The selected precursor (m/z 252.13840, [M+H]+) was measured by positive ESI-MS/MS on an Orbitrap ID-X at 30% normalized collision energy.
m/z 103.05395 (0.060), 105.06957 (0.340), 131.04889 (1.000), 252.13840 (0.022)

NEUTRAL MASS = 251.1310
FORMULA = C17H17NO
FRAGMENTS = 131.04889 C9H7O+, 105.06957 C8H9+, 103.05395 C8H7+
CLASS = Phenylpropanoids and polyketides > Cinnamic acids and derivatives > Cinnamic acid amides
SMILES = C(Cc1ccccc1)NC(=O)C=Cc1ccccc1
NAME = N-Phenethylcinnamamide
MAIN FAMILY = Asteraceae
